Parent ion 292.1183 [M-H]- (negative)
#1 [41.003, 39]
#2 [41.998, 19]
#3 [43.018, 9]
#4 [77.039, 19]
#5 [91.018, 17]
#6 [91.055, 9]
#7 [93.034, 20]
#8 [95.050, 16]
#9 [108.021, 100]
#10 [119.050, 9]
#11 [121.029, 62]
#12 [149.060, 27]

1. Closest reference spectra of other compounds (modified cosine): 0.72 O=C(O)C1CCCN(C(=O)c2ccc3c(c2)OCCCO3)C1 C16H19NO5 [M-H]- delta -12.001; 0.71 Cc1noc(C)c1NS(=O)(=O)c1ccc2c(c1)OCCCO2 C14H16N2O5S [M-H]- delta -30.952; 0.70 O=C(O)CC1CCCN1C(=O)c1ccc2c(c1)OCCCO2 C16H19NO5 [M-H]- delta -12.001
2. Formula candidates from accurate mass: C10H20ClN5O3 (+0.4 ppm), C9H20N5O4P (+1.0 ppm), C13H21F2NO2S (-1.8 ppm), C10H19F4NO4 (+1.9 ppm), C15H19NO5 (-2.5 ppm); 10 CHNOPSFCl formulas within 5 ppm
3. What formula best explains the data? C15H19NO5
4. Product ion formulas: 149.060 C9H9O2-; 121.029 C7H5O2-; 108.021 C6H4O2-; 93.034 C6H5O-; 91.018 C6H3O-; 77.039 C6H5-; 41.998 CNO-; 41.003 C2HO-
5. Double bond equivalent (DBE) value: 7
6. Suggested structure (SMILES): CC(C)C(NC(=O)c1ccc2c(c1)OCCCO2)C(=O)O
7. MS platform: Orbitrap ID-X
8. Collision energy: 60% (normalized)
